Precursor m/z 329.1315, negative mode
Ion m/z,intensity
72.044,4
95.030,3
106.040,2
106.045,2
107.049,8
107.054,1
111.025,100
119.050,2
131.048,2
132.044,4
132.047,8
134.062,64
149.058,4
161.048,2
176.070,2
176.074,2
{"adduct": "[M-H]-", "neutral_mass": "330.1380", "formula": "C18H19FN2O3", "fragments": "132.044 C8H6NO-, 111.025 C6H4FO-, 107.049 C7H7O-", "smiles": "CNC(=O)CC(=O)NCc1ccc(Oc2ccc(F)cc2)c(C)c1", "instrument": "Bruker timsTOF Pro 2", "collision_energy": "60 eV", "ccs": "189.0"}
